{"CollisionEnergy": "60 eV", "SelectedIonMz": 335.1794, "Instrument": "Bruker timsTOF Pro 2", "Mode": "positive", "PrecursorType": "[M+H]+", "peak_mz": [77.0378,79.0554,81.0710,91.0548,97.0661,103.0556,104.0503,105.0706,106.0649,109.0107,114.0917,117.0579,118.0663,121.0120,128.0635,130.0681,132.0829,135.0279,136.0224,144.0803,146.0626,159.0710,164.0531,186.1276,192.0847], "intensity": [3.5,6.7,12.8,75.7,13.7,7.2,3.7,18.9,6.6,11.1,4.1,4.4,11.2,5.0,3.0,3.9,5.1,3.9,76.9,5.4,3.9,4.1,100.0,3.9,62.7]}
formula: C18H26N2O2S
smiles: O=C(NCC1CCCCO1)C(c1ccccc1)N1CCSCC1
